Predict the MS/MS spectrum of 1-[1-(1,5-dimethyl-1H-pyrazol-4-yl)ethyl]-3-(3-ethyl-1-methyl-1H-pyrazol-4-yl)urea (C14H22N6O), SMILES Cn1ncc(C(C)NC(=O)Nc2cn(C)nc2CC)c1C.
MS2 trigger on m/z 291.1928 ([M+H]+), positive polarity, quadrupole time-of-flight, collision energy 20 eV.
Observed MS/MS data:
**> 30 %** 123.092 [C7H11N2+] 152.083 [C7H10N3O+] 291.193 [C14H23N6O+]
**5–30 %** 169.109 [C7H13N4O+] 97.077 [C5H9N2+] 195.124 [C9H15N4O+] 166.098 [C8H12N3O+]
**≤ 5 %** 140.119 [C7H14N3+]
CCS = 173.8
